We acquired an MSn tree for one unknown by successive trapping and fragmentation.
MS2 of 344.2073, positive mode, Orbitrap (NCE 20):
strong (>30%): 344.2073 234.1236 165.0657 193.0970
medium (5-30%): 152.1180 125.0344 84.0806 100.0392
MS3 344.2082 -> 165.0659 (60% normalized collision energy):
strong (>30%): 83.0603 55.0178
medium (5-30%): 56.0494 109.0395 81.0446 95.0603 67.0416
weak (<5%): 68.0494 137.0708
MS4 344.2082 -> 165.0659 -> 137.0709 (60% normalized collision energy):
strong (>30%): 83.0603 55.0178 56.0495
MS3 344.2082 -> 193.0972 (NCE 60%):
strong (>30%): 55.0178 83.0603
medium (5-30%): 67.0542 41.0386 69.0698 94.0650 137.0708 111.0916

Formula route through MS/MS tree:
C18H26N5O2+ -(C10H17N3)-> C8H9N2O2+ -(CO)-> C7H9N2O+
C18H26N5O2+ -(C8H13N3)-> C10H13N2O2+
{"adduct": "[M+H]+", "formula": "C18H25N5O2", "smiles": "O=C(CCc1nc(C2CCCC2)no1)N1CCC(n2cccn2)CC1"}
